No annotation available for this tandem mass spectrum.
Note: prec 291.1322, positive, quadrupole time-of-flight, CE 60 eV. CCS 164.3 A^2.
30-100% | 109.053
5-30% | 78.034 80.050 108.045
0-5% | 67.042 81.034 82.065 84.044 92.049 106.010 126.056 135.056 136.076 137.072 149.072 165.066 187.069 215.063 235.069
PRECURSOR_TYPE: [M+H]+. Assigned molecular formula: C13H17F3N2O2. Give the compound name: 1-methyl-N-(2-methylpropyl)-2-oxo-N-(2,2,2-trifluoroethyl)-1,2-dihydropyridine-4-carboxamide. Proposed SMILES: CC(C)CN(CC(F)(F)F)C(=O)c1ccn(C)c(=O)c1.
